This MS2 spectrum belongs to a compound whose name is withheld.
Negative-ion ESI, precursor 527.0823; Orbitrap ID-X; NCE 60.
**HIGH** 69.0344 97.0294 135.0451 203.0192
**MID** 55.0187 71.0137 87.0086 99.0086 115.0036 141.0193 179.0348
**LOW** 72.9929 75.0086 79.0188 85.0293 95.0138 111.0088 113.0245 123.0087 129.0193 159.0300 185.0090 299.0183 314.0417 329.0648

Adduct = [M-H]-
Formula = C25H20O13
Smiles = O=C(C=Cc1ccc(O)c(O)c1)OC1C=C(C(=O)O)OC(C(=O)O)C1OC(=O)C=Cc1ccc(O)c(O)c1
Name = (2S,3R,4R)-3,4-bis[[(E)-3-(3,4-dihydroxyphenyl)prop-2-enoyl]oxy]-3,4-dihydro-2H-pyran-2,6-dicarboxylic acid
